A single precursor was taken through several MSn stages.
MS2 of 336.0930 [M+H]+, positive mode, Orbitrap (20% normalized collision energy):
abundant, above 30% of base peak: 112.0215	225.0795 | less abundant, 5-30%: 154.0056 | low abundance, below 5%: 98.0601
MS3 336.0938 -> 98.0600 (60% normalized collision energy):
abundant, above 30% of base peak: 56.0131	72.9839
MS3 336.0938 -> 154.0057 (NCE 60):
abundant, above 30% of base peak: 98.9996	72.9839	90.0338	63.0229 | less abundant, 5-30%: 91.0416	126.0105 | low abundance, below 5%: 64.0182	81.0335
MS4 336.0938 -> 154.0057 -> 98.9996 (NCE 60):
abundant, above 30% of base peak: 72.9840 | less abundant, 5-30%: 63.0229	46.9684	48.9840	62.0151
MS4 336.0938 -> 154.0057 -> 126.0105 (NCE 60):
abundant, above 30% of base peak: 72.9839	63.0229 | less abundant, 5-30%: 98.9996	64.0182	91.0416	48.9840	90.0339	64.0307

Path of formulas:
C16H19ClN3OS+ -(C11H11ClN2S)-> C5H8NO+
C16H19ClN3OS+ -(C9H14N2S)-> C7H5ClNO+ -(C2HNO)-> C5H4Cl+
C16H19ClN3OS+ -(C9H14N2S)-> C7H5ClNO+ -(CO)-> C6H5ClN+
Question: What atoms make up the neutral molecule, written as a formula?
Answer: C16H18ClN3OS
Question: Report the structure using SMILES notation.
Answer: Cc1ncc(CNc2ccc(Cl)cc2C(=O)N2CCCC2)s1
